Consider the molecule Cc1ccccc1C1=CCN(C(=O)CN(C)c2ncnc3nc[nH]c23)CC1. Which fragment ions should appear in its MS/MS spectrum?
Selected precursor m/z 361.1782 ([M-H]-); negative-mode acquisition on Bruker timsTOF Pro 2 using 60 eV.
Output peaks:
strong (>30%): 117.0203 [C5HN4-] 118.0280
medium (5-30%): 133.0422 144.0312 [C6H2N5-] 145.0390 146.0466 [C6H4N5-] 160.0630 [C7H6N5-] 173.0349 [C7H3N5O-]
